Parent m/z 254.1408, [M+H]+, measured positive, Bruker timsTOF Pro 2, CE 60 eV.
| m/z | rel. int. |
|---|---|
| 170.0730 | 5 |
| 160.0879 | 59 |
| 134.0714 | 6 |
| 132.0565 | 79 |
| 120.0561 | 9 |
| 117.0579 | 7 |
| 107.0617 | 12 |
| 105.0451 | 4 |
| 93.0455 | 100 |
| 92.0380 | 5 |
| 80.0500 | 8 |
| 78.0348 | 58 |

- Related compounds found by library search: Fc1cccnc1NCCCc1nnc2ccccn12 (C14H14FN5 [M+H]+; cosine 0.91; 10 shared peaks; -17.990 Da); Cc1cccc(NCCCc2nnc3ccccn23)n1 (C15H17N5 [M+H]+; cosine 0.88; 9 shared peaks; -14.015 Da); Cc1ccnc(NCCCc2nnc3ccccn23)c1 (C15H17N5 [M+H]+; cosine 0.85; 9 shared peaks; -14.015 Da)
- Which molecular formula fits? C14H15N5
- Structure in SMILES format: c1ccc(NCCCc2nnc3ccccn23)nc1
